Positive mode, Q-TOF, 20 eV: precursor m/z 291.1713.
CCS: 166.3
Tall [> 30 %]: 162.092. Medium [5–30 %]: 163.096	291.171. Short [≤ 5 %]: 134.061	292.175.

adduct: [M+H]+
neutral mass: 290.1630
formula: C16H22N2O3
precursor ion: C16H23N2O3+
smiles: O=C(NC1CCCOC1c1ccncc1)C1CCCOC1
